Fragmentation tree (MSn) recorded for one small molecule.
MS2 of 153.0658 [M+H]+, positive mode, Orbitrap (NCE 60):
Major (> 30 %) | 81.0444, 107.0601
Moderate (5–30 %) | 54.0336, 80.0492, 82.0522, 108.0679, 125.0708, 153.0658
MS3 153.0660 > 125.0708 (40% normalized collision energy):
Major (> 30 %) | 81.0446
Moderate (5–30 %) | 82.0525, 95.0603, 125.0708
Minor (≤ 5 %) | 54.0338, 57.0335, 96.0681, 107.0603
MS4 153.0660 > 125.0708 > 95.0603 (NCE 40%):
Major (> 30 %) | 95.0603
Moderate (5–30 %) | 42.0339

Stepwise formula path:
C7H9N2O2+ -(CO)-> C6H9N2O+ -(CH2O)-> C5H7N2+
Formula: C7H8N2O2
Smiles: O=C(O)C1CCc2nccn21
